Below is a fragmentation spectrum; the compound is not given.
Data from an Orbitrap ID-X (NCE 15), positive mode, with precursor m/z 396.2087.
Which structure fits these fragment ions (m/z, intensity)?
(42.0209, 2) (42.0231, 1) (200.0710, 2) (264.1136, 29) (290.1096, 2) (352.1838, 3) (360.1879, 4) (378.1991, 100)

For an [M+H-H2O]+ ion, the uncharged species has mass 396.2087 + 17.0033 = 413.2120 Da.
The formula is C21H28BN3O5 (-0.5 ppm, RDBE 10).
Fragments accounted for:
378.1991 C21H25BN3O3+, loss of water (H2O)
360.1879 C21H23BN3O2+, loss of two waters (H4O2)
264.1136 C16H14N3O+, loss of C5H13BO3
Confirmed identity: Delanzomib, C21H28BN3O5, CC(C)CC(NC(=O)C(NC(=O)c1cccc(-c2ccccc2)n1)C(C)O)B(O)O
Likely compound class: Amino acids, peptides, and analogues
